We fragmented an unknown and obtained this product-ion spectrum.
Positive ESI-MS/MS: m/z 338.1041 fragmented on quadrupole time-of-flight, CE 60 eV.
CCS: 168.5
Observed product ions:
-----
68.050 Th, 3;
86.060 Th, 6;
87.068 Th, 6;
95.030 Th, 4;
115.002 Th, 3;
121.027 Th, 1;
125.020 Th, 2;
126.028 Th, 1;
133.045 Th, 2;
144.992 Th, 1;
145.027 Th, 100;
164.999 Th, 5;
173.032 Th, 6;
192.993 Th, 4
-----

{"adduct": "[M+H]+", "neutral_mass": "337.0959", "precursor_ion": "C14H19F3NO3S+", "fragments": "192.993 C7H4F3OS+, 145.027 C7H4F3+, 87.068 C4H9NO+, 86.060 C4H8NO+", "formula": "C14H18F3NO3S", "rdbe": "5", "groups": "amide, benzene ring, trifluoromethyl", "smiles": "C(C)(C(=O)N(C)C(C)C)S(=O)(=O)c1cccc(C(F)(F)F)c1", "name": "N-methyl-N-(propan-2-yl)-2-[3-(trifluoromethyl)benzenesulfonyl]propanamide"}
